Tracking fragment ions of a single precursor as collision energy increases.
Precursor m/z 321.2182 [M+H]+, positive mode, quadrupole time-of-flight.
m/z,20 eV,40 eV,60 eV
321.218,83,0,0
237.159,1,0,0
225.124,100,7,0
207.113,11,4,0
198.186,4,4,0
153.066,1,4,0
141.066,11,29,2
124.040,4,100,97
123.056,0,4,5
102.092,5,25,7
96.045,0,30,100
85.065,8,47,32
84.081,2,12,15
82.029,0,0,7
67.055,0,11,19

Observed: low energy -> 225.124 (C11H17N2O3+) base peak; high energy -> 96.045 (C5H6NO+) base peak.
Fragments: 225.124 C11H17N2O3+, 207.113 C11H15N2O2+, 141.066 C6H9N2O2+, 124.040 C6H6NO2+, 102.092 C5H12NO+, 96.045 C5H6NO+, 85.065 C5H9O+, 84.081 C5H10N+
Formula: C18H28N2O3
Smiles: C1(C)CCC(N(CC2CCCO2)C(=O)Cc2cc(C)on2)CC1
